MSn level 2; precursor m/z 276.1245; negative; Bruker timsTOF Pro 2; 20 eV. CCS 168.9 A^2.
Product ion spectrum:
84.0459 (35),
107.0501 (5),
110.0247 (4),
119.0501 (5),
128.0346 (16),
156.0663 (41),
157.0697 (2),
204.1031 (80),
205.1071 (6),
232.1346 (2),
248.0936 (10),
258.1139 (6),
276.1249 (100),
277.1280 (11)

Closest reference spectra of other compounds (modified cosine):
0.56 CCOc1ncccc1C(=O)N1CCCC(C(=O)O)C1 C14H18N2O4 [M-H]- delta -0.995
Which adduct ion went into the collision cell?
[M-H]-
MolecularFormula:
C15H19NO4
What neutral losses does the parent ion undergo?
H2O (water) to 258.1139; C2H4 (ethylene) to 248.0936
Any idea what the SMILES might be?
CCOc1cc(C)ccc1CNC(=O)C1CC1C(=O)O
